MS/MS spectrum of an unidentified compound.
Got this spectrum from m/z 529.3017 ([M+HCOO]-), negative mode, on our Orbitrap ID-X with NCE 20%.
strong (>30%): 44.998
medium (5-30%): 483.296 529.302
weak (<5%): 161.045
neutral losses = CH2O2 (formic acid from the adduct) to 483.296
formula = C26H44O8
class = Lipids and lipid-like molecules > Prenol lipids
np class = Terpenoids / Diterpenoids
smiles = CC1(C(O)CO)C=C2CCC3C(C)(C)C(OC4OC(CO)C(O)C(O)C4O)CCC3(C)C2CC1
name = Darutoside
